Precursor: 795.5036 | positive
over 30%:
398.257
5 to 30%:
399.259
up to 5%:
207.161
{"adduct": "[2M+H]+", "formula": "C22H31N5O2", "fragments": "398.257 C22H32N5O2+", "smiles": "CCOc1cc(C)ccc1CNC(=O)N1CCCCC1c1nnc2n1CCCC2", "instrument": "Bruker timsTOF Pro 2", "collision_energy": "20 eV", "ccs": "280.1"}
